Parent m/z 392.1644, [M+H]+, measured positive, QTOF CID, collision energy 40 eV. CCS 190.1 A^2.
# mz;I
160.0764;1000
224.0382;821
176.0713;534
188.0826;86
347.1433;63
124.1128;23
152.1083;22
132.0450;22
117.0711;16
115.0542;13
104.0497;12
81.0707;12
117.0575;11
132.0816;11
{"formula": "C19H25N3O4S", "smiles": "NC(=O)C1CC2CCCCC2N1S(=O)(=O)c1ccc(N2CCCC2=O)cc1"}
